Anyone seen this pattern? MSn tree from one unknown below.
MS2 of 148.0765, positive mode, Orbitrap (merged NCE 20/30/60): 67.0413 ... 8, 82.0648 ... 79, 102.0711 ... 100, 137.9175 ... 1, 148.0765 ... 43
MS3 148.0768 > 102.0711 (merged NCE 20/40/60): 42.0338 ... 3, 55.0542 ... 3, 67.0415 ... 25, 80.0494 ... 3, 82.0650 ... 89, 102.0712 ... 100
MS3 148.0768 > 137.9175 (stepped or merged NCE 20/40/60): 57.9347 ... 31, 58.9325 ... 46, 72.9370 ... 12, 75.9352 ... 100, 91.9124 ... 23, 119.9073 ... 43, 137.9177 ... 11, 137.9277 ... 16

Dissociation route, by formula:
C6H11FNO2+ -(CH2O2)-> C5H9FN+
1. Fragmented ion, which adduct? [M+H]+
2. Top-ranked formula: C6H10FNO2
3. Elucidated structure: CN1CC(F)CC1C(=O)O
